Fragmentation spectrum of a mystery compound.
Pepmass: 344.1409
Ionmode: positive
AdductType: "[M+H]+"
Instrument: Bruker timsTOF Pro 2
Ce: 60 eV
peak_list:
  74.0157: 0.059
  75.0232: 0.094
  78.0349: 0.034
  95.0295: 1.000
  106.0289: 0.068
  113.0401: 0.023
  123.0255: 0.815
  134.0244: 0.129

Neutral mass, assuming [M+H]+: 344.1409 - 1.0073 = 343.1336 Da.
Accurate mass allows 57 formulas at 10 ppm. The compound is C18H18FN3O3 (+1.2 ppm, 11 rings plus double bonds).
Product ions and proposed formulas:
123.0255 C7H4FO+, loss of C11H15N3O2
106.0289 C6H4NO+, loss of C12H15FN2O2
95.0295 C6H4F+, loss of C12H15N3O3
75.0232 C6H3+, loss of C12H16FN3O3
Fragment-to-structure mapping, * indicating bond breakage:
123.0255 *C(=O)c1ccc(F)cc1
106.0289 *C(=O)N1CC2CC1C2*
95.0295 *c1ccc(F)cc1
75.0232 *c1ccc(*)cc1
Record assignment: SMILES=CN(C)C(=O)c1ncoc1C1C2CC1N(C(=O)c1ccc(F)cc1)C2; formula=C18H18FN3O3
